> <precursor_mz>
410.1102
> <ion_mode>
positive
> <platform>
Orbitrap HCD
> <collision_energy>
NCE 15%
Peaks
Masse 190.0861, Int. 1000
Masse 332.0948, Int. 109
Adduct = [M+H-2H2O]+
Candidate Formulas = C18H22F6NO3P (-0.2 ppm), C20H23N5O3S2 (-0.4 ppm), C20H15N9O4 (-1.5 ppm); 132 CHNOPSFCl formulas within 5 ppm
Formula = C20H23N5O3S2
Precursor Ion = C20H20N5OS2+
Smiles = O=S(=O)(c1cc(-c2noc(C3CCCC3)n2)cs1)N1CCN(c2ccccn2)CC1
Name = 1-{[4-(5-CYCLOPENTYL-1,2,4-OXADIAZOL-3-YL)THIOPHEN-2-YL]SULFONYL}-4-(PYRIDIN-2-YL)PIPERAZINE
